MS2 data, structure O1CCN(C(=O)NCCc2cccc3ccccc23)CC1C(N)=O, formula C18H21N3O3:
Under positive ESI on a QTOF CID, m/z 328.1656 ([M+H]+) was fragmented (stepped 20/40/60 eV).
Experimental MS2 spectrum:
peak_list:
- [86.061, 100, "C4H8NO+"]
- [102.055, 3, "C4H8NO2+"]
- [114.056, 5, "C5H8NO2+"]
- [127.054, 3, "C10H7+"]
- [129.067, 9, "C5H9N2O2+"]
- [131.082, 91, "C5H11N2O2+"]
- [153.070, 8, "C12H9+"]
- [154.077, 4, "C12H10+"]
- [155.086, 28, "C12H11+"]
- [172.113, 3, "C12H14N+"]
- [283.145, 13, "C17H19N2O2+"]
- [328.166, 37, "C18H22N3O3+"]
CCS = 168.7
